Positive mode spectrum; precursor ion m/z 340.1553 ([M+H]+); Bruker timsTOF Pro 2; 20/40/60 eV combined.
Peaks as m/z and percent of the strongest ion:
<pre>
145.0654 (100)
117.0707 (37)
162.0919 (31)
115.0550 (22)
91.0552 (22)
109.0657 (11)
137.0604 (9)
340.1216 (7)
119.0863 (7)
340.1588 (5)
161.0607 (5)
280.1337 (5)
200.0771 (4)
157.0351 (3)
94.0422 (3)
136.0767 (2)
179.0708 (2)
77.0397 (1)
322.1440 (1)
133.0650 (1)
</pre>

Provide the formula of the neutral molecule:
C20H21NO4
Elucidated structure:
O(C)c1cccc(C(CC(=O)O)NC(=O)c2cccc3c2CCC3)c1
Putative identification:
3-[(2,3-dihydro-1H-inden-4-yl)formamido]-3-(3-methoxyphenyl)propanoic acid
